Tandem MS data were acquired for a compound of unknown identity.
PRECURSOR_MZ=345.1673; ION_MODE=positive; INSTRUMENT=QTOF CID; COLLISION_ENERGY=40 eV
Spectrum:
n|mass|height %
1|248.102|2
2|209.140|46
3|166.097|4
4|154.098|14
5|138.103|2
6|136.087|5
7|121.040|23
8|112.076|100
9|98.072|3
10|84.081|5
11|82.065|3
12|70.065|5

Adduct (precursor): [M+H]+
Give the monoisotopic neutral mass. 344.1597
Q: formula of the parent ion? C16H21N6O3+
Assign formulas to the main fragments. 209.140 C10H17N4O+, 166.097 C8H12N3O+, 154.098 C7H12N3O+, 136.087 C7H10N3+, 121.040 C6H5N2O+, 112.076 C6H10NO+, 84.081 C5H10N+, 70.065 C4H8N+
Annotation, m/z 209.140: C10H17N4O+
Which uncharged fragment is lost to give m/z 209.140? C6H4N2O2
Give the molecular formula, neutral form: C16H20N6O3
How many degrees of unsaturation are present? 10
Functional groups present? tertiary amine; morpholine; furan
Give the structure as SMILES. N1(Cc2nc(-c3ccoc3)no2)CCOC(Cn2nc(C)nc2C)C1
